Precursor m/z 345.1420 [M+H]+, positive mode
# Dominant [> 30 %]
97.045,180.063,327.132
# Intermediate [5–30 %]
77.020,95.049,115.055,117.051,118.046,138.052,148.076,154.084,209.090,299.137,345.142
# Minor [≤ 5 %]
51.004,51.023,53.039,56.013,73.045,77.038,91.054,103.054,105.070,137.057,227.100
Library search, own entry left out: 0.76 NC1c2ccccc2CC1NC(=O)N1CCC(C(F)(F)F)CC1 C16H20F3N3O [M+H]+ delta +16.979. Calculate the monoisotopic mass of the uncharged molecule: 344.1348. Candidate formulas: C16H19F3N2O3 (-0.2 ppm), C15H30Cl2O2S (+1.1 ppm), C14H24N4O2S2 (+1.9 ppm), C13H26ClFN2O3S (+3.1 ppm), C13H29ClN2O2S2 (-3.4 ppm); 38 CHNOPSFCl formulas within 5 ppm. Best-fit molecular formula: C16H19F3N2O3. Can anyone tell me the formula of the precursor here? C16H20F3N2O3+. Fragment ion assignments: 327.132 C16H18F3N2O2+, 209.090 C8H12F3N2O+, 180.063 C7H9F3NO+, 138.052 C5H7F3N+, 118.046 C5H6F2N+, 117.051 C6H7F2+, 97.045 C6H6F+, 77.020 C3H3F2+. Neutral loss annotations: H2O (water) to 327.132. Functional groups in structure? carboxylic acid, urea, benzene ring, piperidine, trifluoromethyl. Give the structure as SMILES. O=C(O)C(CNC(=O)N1CCC(C(F)(F)F)CC1)c1ccccc1. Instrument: Orbitrap ID-X, MSn scans merged into one pseudo-MS2. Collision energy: stepped or merged NCE 15/20/30/40/60.
